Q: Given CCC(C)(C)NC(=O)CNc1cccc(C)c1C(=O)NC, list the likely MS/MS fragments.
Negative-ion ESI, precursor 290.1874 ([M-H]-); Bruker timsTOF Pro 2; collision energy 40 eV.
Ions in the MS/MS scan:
70.066 24 C4H8N-
91.056 269 C7H7-
106.065 91 C7H8N-
116.050 120 C8H6N-
118.066 195 C8H8N-
145.053 77 C9H7NO-
146.061 999 C9H8NO-
163.088 24 C9H11N2O-
173.073 104 C10H9N2O-
Ion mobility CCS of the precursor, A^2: 168.2
